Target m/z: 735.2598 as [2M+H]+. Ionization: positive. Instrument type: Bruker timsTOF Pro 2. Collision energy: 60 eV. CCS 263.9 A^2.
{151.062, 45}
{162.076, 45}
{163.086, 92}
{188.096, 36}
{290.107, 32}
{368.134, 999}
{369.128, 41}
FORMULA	C16H16F3N5O2
SMILES	Cc1cc(NCC(O)COc2cccc(C(F)(F)F)c2)n2ncnc2n1
